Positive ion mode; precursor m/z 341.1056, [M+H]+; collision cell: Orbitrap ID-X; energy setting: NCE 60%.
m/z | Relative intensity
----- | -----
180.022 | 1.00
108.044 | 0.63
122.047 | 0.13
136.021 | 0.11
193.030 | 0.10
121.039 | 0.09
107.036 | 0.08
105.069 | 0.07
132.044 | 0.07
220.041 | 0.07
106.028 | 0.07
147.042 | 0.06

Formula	C17H16N4O2S
Groups	benzene ring, furan
Name	6-[(3,4-dimethylphenoxy)methyl]-3-(2-methylfuran-3-yl)-[1,2,4]triazolo[3,4-b][1,3,4]thiadiazole
Smiles	c1(COc2ccc(C)c(C)c2)nn2c(-c3ccoc3C)nnc2s1
